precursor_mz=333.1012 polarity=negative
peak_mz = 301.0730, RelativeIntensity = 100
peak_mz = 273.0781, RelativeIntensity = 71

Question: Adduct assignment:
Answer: [M-H]-
Question: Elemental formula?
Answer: C17H19ClN2O3
Question: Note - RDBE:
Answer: 9
Question: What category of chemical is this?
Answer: Quinolines and derivatives / Quinolones and derivatives
Question: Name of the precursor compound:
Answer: METHYL 8-CHLORO-4-(CYCLOHEXYLAMINO)-2-OXO-1,2-DIHYDROQUINOLINE-3-CARBOXYLATE
Question: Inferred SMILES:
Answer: COC(=O)c1c(NC2CCCCC2)c2cccc(Cl)c2[nH]c1=O
Question: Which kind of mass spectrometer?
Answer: Orbitrap ID-X
Question: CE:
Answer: 30% (normalized)
